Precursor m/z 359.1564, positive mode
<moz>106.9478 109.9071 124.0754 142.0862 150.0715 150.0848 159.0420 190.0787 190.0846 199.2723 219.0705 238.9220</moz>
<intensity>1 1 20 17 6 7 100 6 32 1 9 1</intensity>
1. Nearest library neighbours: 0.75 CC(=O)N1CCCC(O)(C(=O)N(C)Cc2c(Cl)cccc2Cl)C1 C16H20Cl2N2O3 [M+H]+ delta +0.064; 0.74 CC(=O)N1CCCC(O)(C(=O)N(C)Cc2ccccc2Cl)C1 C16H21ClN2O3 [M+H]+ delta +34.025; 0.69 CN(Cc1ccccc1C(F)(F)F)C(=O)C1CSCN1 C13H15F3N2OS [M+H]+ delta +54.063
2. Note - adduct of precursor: [M+H]+
3. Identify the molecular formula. C17H21F3N2O3
4. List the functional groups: amide; alcohol; benzene ring; trifluoromethyl
5. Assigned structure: CC(O)C(NC(=O)C1CC1)C(=O)N(C)Cc1ccccc1C(F)(F)F
6. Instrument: Bruker timsTOF Pro 2
7. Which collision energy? 40 eV
8. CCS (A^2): 174.8
